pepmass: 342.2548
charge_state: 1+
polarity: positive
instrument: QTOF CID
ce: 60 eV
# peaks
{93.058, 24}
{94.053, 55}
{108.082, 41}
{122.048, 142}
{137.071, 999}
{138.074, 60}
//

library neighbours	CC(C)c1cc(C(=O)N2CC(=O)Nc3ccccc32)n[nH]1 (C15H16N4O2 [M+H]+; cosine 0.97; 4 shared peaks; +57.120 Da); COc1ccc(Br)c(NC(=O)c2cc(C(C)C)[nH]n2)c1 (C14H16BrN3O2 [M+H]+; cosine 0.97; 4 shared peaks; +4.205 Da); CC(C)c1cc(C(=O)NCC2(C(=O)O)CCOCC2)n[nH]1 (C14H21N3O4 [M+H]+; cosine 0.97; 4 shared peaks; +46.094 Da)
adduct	[M+H]+
formula	C21H31N3O
smiles	Cc1cccc(C(C)C)c1NC(=O)c1cc(C(C)C)n(C(C)(C)C)n1
